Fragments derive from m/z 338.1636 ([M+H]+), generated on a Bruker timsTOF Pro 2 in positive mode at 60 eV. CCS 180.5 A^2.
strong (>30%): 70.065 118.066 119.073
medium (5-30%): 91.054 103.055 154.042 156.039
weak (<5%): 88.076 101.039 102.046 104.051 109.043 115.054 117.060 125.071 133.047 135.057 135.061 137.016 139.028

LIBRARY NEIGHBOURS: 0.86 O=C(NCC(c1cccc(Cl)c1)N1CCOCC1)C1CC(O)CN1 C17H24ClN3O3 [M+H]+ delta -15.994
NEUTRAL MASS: 337.1557
FORMULA: C17H24ClN3O2
DIAGNOSTIC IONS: 91.054 = benzyl/tropylium; 70.065 = pyrrolinium (proline/pyrrolidine immonium)
NAME: N-[2-(3-chlorophenyl)-2-(morpholin-4-yl)ethyl]pyrrolidine-2-carboxamide
SMILES: O=C(NCC(c1cccc(Cl)c1)N1CCOCC1)C1CCCN1
